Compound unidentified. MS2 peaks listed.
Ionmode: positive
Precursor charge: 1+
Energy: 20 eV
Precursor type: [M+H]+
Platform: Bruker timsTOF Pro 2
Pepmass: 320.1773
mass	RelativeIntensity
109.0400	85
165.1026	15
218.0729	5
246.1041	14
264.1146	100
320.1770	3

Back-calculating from [M+H]+, 320.1773 - 1.0073 yields a neutral mass of 319.1700 Da.
Even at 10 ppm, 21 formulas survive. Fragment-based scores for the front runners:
C18H26NO2P -0.3 ppm, 100%
C17H22FN3O2 +1.3 ppm, 100%
C20H21N3O +4.9 ppm, 100%
C13H18FN9 +9.7 ppm, 100%
In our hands C17H22FN3O2 and C20H21N3O covered the product ions equally; we went with C17H22FN3O2 (+1.3 ppm, RDBE 8).
Interpreting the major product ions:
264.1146 C13H15FN3O2+, loss of butene (C4H8)
246.1041 C13H13FN3O+, loss of C4H10O
218.0729 C11H9FN3O+, loss of C6H14O
165.1026 C9H13N2O+, loss of C8H10FNO
109.0400 C5H5N2O+, loss of C12H18FNO
Substructure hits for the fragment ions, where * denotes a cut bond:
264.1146 *n1nc(C(=O)Nc2cc(F)ccc2OCC)cc1C
218.0729 *c1ccc(F)cc1NC(=O)c1cc(C)n(*)n1
165.1026 *C(=O)c1cc(C)n(C(C)(C)C)n1
109.0400 *C(=O)c1cc(C)n(*)n1
Name: 1-tert-butyl-N-(2-ethoxy-5-fluorophenyl)-5-methyl-1H-pyrazole-3-carboxamide; Formula: C17H22FN3O2; SMILES: CCOc1ccc(F)cc1NC(=O)c1cc(C)n(C(C)(C)C)n1
